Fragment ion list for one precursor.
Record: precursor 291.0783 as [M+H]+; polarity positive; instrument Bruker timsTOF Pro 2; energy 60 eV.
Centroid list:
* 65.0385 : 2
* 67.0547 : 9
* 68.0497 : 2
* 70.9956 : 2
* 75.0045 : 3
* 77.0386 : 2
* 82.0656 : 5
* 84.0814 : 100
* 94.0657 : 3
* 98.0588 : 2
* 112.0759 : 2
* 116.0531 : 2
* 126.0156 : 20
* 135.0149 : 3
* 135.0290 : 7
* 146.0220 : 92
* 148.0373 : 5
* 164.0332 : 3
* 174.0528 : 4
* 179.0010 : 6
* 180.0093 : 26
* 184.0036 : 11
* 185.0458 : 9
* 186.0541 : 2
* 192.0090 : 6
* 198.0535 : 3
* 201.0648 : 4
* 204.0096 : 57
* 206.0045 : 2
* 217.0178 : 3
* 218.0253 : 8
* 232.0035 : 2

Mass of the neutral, [M+H]+ basis: 291.0783 - 1.0073 = 290.0710 Da
Tolerance 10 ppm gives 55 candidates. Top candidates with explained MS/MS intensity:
C8H15N6O2PS -1.6 ppm, 99%
C12H13F3N2OS +3.3 ppm, 99%
C10H10N8OS +4.1 ppm, 99%
C8H12FN6O3P +6.1 ppm, 98%
Tie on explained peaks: C12H13F3N2OS vs C10H10N8OS. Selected C12H13F3N2OS at +3.3 ppm, RDBE 6.
Can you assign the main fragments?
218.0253 C9H7F3NS+, loss of C3H7NO
204.0096 C8H5F3NS+, loss of C4H9NO
192.0090 C7H5F3NS+, loss of C5H9NO
180.0093 C6H5F3NS+, loss of C6H9NO
179.0010 C6H4F3NS+, loss of C6H10NO
148.0373 C6H5F3N+, loss of C6H9NOS
146.0220 C6H3F3N+, loss of C6H11NOS
84.0814 C5H10N+, loss of C7H4F3NOS
67.0547 C5H7+, loss of C7H7F3N2OS
Best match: C1CCCNC(=O)C1Sc1ccc(C(F)(F)F)cn1 [C12H13F3N2OS]
